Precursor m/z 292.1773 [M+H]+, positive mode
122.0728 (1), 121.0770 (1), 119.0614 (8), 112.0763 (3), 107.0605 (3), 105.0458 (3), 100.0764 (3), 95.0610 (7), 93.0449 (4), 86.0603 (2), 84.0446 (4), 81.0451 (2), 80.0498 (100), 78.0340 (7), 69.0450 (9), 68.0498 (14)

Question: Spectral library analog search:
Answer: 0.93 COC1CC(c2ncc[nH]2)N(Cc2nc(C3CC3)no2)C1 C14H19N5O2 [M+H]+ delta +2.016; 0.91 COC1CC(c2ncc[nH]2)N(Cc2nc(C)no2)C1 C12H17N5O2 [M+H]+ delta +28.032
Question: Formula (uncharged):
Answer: C14H21N5O2
Question: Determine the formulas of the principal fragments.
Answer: 119.0614 C7H7N2+; 95.0610 C5H7N2+; 80.0498 C5H6N+; 69.0450 C3H5N2+; 68.0498 C4H6N+
Question: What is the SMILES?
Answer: COC1CC(c2ncc[nH]2)N(Cc2nc(C(C)C)no2)C1
Question: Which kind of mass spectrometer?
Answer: Bruker timsTOF Pro 2
Question: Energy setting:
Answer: 60 eV
Question: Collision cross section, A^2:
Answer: 168.5
